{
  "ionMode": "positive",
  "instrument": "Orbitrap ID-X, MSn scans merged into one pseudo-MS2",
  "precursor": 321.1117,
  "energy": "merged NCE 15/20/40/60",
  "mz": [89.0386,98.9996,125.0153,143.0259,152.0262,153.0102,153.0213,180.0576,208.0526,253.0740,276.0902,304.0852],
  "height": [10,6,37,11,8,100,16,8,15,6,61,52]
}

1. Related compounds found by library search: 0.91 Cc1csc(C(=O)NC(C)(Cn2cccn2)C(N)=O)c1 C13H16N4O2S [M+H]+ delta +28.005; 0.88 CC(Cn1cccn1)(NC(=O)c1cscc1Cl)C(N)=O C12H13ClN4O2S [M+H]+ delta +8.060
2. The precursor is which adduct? [M+H]+
3. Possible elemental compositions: C12H17F5O4 (-0.9 ppm), C15H17ClN4O2 (+1.3 ppm), C17H17FO5 (-4.9 ppm); 34 CHNOPSFCl formulas within 5 ppm
4. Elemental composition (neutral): C15H17ClN4O2
5. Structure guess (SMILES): Cc1cc(C(=O)NC(C)(Cn2cccn2)C(N)=O)ccc1Cl
